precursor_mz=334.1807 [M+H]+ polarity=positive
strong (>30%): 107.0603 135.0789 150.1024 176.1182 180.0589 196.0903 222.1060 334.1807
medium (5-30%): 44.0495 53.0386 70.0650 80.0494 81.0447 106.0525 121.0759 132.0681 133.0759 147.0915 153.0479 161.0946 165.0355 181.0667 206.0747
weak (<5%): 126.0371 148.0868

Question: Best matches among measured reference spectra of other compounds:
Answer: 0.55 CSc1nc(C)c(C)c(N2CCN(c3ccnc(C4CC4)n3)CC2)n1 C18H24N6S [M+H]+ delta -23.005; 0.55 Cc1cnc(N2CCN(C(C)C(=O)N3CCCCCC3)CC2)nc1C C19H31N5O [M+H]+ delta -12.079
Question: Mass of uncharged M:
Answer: 333.1736
Question: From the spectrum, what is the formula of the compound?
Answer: C15H23N7S
Question: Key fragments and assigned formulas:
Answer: 222.1060 C11H16N3S+, 196.0903 C9H14N3S+, 180.0589 C8H10N3S+, 176.1182 C10H14N3+, 150.1024 C8H12N3+
Question: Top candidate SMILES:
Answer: CCc1cc(N2CCN(CCn3nccn3)CC2)nc(SC)n1
Question: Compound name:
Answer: 4-ethyl-2-(methylsulfanyl)-6-{4-[2-(2H-1,2,3-triazol-2-yl)ethyl]piperazin-1-yl}pyrimidine
Question: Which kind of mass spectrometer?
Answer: Orbitrap ID-X, MSn scans merged into one pseudo-MS2
Question: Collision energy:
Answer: NCE 20/40/45/60 merged
